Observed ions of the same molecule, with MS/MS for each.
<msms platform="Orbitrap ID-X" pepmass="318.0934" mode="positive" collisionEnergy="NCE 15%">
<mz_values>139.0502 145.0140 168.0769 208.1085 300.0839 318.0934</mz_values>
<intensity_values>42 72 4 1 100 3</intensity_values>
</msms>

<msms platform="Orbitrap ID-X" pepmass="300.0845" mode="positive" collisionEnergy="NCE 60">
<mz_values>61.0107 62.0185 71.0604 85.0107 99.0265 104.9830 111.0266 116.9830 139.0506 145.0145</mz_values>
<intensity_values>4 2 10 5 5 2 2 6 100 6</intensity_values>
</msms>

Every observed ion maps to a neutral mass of 317.0861 from 318.0934 as [M+H]+; 317.0878 from 300.0845 as [M+H-H2O]+.
{"formula": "C12H19N3O3S2", "fragments": "from the [M+H]+ precursor, 300.0839 C12H18N3O2S2+; 168.0769 C7H10N3O2+; 145.0140 C6H9S2+; 139.0502 C6H7N2O2+", "smiles": "COc1nn(C)cc1C(=O)NCC1(O)CSCCSC1"}
